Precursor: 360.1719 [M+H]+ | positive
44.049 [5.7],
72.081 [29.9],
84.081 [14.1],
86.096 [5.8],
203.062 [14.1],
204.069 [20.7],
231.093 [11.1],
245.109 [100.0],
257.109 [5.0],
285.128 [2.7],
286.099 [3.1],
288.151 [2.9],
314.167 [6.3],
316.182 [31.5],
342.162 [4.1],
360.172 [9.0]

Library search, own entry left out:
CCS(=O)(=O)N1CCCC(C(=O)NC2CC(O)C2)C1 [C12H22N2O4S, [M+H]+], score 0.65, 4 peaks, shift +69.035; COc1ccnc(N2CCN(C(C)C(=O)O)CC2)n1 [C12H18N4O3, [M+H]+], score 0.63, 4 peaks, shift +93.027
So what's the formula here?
C19H22FN3O3
Superclass/class:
Quinoline carboxylic acids
Q: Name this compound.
Enrofloxacin
Candidate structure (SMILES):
CCN1CCN(c2cc3c(cc2F)c(=O)c(C(=O)O)cn3C2CC2)CC1
Instrument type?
Orbitrap ID-X
CE:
45% (normalized)
